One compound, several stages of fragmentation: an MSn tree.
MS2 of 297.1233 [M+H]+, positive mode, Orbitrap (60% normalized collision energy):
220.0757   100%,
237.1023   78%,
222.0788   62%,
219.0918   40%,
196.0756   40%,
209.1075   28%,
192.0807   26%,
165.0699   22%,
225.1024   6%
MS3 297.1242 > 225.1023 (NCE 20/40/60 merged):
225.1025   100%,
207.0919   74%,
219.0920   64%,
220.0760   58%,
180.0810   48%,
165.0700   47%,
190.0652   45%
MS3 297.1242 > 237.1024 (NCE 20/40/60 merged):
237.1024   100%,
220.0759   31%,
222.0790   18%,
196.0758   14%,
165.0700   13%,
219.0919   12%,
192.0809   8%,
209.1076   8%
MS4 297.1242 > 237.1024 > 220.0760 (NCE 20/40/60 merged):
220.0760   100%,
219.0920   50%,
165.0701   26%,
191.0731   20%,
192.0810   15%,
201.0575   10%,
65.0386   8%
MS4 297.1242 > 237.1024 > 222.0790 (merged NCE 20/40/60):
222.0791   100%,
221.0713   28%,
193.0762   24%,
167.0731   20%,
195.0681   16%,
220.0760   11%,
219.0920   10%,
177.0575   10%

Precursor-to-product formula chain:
C17H17N2O3+ -(C3H4O2)-> C14H13N2O+
C17H17N2O3+ -(C2H4O2)-> C15H13N2O+ -(H3N)-> C15H10NO+
C17H17N2O3+ -(C2H4O2)-> C15H13N2O+ -(CH3)-> C14H10N2O+
What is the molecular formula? C17H16N2O3. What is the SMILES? Cc1c[nH]c(C=C2C(=O)Nc3ccccc32)c1CCC(=O)O.
